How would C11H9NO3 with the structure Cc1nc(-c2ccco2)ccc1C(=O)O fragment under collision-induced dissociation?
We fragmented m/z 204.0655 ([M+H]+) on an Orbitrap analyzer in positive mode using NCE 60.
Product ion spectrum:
65.0384 6
77.0384 4 C6H5+
90.0462 4
91.0541 4
95.0490 8
103.0541 30
117.0572 82 C8H7N+
129.0573 11 C9H7N+
130.0651 93 C9H8N+
131.0729 100 C9H9N+
132.0807 10 C9H10N+
158.0601 19 C10H8NO+
161.0471 5 C9H7NO2+
175.0630 8 C10H9NO2+
176.0709 4 C10H10NO2+
